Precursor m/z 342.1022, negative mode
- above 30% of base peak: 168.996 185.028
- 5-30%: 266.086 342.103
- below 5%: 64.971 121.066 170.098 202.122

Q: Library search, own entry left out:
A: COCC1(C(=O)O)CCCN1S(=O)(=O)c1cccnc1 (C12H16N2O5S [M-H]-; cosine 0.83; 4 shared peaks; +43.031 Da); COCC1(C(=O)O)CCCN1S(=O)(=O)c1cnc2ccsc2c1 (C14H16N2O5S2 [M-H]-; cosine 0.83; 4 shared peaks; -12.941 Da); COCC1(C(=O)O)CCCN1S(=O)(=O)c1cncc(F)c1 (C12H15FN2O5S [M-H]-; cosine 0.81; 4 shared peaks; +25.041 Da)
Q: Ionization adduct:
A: [M-H]-
Q: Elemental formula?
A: C15H21NO6S
Q: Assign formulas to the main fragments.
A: 266.086 C13H16NO3S-; 185.028 C8H9O3S-; 168.996 C7H5O3S-
Q: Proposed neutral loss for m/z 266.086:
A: C2H4O3
Q: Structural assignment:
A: COCc1cccc(S(=O)(=O)N2CCCC2(COC)C(=O)O)c1
Q: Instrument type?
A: Bruker timsTOF Pro 2
Q: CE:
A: 20 eV
Q: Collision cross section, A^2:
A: 172.8
